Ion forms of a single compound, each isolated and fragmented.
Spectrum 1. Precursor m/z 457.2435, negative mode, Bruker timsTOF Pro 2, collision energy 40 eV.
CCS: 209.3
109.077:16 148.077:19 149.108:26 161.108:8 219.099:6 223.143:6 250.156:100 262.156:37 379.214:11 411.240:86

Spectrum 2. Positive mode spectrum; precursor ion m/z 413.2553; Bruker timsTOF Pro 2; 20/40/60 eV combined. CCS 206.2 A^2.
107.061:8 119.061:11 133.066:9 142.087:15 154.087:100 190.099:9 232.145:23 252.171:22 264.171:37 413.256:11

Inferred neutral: 412.2453 from 457.2435 as [M+HCOO]-, 412.2480 from 413.2553 as [M+H]+
- Proposed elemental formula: C23H32N4O3
- Fragment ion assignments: from the [M+H]+ precursor, 264.171 C14H22N3O2+, 252.171 C13H22N3O2+, 232.145 C13H18N3O+, 154.087 C8H12NO2+, 142.087 C7H12NO2+
- Suggested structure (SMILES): COCCN1C(=O)CC(CNC(=O)c2cc(C)cc(C)c2)C1c1cnn(C(C)C)c1
